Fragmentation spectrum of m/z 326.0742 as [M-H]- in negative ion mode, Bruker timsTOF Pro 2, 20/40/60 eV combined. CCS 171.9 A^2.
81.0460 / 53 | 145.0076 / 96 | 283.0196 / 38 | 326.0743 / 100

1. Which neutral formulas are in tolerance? C14H18ClN3O2S (+2.0 ppm), C18H15FNO2P (-3.0 ppm), C16H16ClF2NO2 (-7.0 ppm), C7H18ClF3N5O2P (-7.3 ppm), C10H14N7O4P (-9.2 ppm); 72 CHNOPSFCl formulas within 10 ppm
2. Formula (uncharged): C14H18ClN3O2S
3. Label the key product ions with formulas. 283.0196 C11H10ClN3O2S-, 145.0076 C4H5N2O2S-, 81.0460 C4H5N2-
4. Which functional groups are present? sulfonamide; benzene ring; pyrazole; aryl chloride
5. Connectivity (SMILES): CC(C)C(NS(=O)(=O)c1cnn(C)c1)c1ccc(Cl)cc1
6. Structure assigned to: N-[1-(4-chlorophenyl)-2-methylpropyl]-1-methyl-1H-pyrazole-4-sulfonamide
